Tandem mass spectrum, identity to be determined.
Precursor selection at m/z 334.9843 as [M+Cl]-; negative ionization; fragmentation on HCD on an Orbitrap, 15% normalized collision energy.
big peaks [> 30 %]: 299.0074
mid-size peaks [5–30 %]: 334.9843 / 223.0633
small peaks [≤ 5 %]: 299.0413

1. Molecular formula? C12H13ClN2OS2
2. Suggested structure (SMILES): O=C(CCSC1=NCCS1)Nc1ccc(Cl)cc1
